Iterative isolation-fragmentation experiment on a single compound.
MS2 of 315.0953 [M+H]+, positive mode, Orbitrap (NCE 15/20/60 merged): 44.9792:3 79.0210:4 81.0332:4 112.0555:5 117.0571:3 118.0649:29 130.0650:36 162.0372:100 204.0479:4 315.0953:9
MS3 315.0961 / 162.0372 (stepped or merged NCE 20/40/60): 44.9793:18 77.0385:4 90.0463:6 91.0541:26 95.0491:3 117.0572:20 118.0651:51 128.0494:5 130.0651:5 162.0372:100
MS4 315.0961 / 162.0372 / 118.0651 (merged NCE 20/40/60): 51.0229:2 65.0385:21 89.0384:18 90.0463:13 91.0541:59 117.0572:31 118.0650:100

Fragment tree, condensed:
C17H16FN2OS+, minus C8H8FNO gives C9H8NS+, minus CS gives C8H8N+
- What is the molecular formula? C17H15FN2OS
- Which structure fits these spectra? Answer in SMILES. Cc1[nH]c2ccccc2c1SCC(=O)Nc1ccc(F)cc1
